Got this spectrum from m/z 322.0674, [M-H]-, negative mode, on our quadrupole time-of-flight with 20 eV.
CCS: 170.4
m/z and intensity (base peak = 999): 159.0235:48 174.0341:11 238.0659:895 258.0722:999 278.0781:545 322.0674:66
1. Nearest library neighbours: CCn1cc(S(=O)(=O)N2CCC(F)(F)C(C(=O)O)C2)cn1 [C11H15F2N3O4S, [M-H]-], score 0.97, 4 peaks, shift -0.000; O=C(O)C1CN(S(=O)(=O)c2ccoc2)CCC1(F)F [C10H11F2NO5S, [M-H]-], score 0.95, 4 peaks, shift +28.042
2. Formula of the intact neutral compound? C11H15F2N3O4S
3. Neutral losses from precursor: CO2 (carbon dioxide) to 278.0781
4. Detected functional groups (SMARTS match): carboxylic acid; sulfonamide; piperidine; pyrazole
5. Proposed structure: Cn1cc(S(=O)(=O)N2CCC(F)(F)C(C(=O)O)C2)c(C)n1
6. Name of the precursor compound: 1-[(1,3-dimethyl-1H-pyrazol-4-yl)sulfonyl]-4,4-difluoropiperidine-3-carboxylic acid
